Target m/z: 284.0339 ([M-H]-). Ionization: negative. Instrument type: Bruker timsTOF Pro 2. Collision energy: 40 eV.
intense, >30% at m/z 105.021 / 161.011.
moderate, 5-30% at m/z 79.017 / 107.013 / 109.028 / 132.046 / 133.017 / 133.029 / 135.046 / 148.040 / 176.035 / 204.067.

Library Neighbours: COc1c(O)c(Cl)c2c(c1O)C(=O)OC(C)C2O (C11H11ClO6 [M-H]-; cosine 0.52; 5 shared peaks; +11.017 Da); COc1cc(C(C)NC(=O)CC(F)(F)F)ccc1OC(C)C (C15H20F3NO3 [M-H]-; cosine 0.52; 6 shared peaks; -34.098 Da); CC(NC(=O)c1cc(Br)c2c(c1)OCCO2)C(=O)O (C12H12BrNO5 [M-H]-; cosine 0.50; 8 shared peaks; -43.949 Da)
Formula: C12H12ClNO5
Smiles: CC(NC(=O)c1cc(Cl)c2c(c1)OCCO2)C(=O)O
